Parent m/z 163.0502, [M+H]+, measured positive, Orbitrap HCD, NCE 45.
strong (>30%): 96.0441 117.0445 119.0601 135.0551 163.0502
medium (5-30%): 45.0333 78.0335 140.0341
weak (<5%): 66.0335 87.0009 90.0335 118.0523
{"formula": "C8H6N2O2", "fragments": "135.0551 C7H7N2O+; 119.0601 C7H7N2+; 117.0445 C7H5N2+", "smiles": "O=C(O)c1ccn2ccnc2c1"}
